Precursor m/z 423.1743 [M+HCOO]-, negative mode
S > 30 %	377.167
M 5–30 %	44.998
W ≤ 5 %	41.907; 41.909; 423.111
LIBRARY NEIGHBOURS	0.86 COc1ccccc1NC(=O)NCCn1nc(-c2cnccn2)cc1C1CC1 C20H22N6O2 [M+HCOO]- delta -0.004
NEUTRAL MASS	378.1755
CANDIDATE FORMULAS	C13H30ClF2N4O2P (-0.5 ppm), C20H24F2N2O3 (+1.6 ppm), C12H28F2N4O5S (+3.3 ppm), C11H29F2N6O2PS (-4.6 ppm); 40 CHNOPSFCl formulas within 5 ppm
FORMULA	C20H24F2N2O3
CLASS	Quinolines and derivatives / Quinoline carboxamides
GROUPS	amide; alcohol; benzene ring; pyridine
NAME	HPGDS inhibitor 2
SMILES	CC(C)(O)C1CCC(NC(=O)c2cnc3cc(OC(F)F)ccc3c2)CC1
INSTRUMENT	Orbitrap ID-X
COLLISION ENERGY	NCE 20
